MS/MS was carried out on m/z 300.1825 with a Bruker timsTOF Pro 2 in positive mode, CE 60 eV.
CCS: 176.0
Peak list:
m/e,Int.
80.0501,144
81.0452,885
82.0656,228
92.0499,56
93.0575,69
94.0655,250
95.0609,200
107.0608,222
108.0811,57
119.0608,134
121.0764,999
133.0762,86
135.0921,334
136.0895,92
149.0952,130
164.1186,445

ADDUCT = [M+H]+
FORMULA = C16H21N5O
NAME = 2-[3-(1H-pyrazol-5-yl)piperidin-1-yl]-N-[(pyridin-2-yl)methyl]acetamide
SMILES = O=C(CN1CCCC(c2ccn[nH]2)C1)NCc1ccccn1
